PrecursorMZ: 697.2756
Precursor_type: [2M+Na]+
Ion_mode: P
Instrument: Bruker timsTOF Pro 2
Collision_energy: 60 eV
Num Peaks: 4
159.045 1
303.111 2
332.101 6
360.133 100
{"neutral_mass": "337.1426", "formula": "C19H19N3O3", "fragments": "332.101 C17H15N3NaO3+", "smiles": "Cc1nnc(C23CCC2CCN3C(=O)c2cccc(C#CCO)c2)o1"}
